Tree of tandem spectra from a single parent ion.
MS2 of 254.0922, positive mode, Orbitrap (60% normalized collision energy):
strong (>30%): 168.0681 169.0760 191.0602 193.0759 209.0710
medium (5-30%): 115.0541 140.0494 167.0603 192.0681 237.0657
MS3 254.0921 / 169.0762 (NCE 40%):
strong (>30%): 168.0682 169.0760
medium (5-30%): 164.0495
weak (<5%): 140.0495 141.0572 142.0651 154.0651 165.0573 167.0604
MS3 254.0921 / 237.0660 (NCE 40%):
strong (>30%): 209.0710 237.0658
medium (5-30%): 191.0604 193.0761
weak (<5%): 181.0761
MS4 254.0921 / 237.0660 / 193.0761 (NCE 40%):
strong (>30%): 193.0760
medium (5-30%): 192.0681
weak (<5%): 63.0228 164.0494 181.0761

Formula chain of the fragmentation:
C14H12N3O2+, minus H3N gives C14H9N2O2+, minus CO2 gives C13H9N2+
Adduct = [M+H]+
Formula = C14H11N3O2
Smiles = c1(C)nn(-c2ccccc2)c2ncc(C(=O)O)cc12
